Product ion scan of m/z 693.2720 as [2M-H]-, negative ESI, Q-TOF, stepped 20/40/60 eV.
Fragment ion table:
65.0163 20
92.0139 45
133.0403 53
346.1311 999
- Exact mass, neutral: 347.1382
- Empirical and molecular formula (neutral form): C19H17N5O2
- State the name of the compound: N-[3-(3,5-dimethyl-1H-pyrazol-1-yl)phenyl]-5-(furan-2-yl)-1H-pyrazole-3-carboxamide
- Give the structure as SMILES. Cc1cc(C)n(-c2cccc(NC(=O)c3cc(-c4ccco4)[nH]n3)c2)n1
